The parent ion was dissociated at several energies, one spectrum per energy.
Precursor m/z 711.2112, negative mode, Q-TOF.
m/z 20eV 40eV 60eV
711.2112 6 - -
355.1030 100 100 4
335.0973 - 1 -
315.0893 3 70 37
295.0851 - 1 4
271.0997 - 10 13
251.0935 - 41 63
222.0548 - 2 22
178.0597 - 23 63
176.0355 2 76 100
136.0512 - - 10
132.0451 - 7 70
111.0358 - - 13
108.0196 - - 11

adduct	[2M-H]-
fragments	178.0597 C6H7F3N3-; 176.0355 C9H6NO3-; 132.0451 C8H6NO-
formula	C15H15F3N4O3
name	3-[({[1-ethyl-5-(trifluoromethyl)-1H-pyrazol-4-yl]carbamoyl}amino)methyl]benzoic acid
smiles	CCn1ncc(NC(=O)NCc2cccc(C(=O)O)c2)c1C(F)(F)F
